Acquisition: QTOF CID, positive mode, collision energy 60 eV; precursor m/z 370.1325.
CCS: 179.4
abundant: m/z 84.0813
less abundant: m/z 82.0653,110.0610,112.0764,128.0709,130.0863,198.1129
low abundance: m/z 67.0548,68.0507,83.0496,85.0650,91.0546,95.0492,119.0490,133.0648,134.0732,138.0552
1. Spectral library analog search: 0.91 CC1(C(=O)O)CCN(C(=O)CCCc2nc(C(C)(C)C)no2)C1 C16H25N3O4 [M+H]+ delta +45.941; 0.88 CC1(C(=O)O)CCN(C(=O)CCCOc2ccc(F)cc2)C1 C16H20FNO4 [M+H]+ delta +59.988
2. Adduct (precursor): [M+H]+
3. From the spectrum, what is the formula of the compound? C17H23NO6S
4. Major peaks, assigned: 198.1129 C10H16NO3+, 128.0709 C6H10NO2+, 84.0813 C5H10N+
5. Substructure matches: carboxylic acid; amide; sulfone; benzene ring; pyrrolidine
6. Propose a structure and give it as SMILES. CC1(C(=O)O)CCN(C(=O)CCCOc2ccc(S(C)(=O)=O)cc2)C1
7. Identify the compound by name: 1-[4-(4-methanesulfonylphenoxy)butanoyl]-3-methylpyrrolidine-3-carboxylic acid
